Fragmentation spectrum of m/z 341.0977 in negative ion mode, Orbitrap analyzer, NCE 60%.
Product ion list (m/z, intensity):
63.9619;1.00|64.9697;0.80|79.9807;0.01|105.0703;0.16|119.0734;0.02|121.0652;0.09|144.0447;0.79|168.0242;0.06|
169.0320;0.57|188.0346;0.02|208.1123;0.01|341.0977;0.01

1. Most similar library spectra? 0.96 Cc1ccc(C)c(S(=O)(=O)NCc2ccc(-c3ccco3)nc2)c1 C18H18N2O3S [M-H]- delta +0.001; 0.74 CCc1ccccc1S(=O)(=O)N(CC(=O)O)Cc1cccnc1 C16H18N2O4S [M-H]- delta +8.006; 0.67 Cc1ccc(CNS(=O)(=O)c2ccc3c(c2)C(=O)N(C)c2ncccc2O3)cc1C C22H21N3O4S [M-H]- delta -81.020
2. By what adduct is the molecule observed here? [M-H]-
3. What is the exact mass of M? 342.1038
4. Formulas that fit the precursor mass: C8H14ClF3N10 (+1.8 ppm), C17H23ClO3S (-1.9 ppm), C18H18N2O3S (+3.4 ppm), C9H23N6O2PS2 (-3.4 ppm), C14H18N2O8 (-3.9 ppm); 41 CHNOPSFCl formulas within 5 ppm
5. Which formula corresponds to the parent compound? C18H18N2O3S
6. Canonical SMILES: Cc1ccc(S(=O)(=O)NCc2cncc(-c3ccco3)c2)cc1C
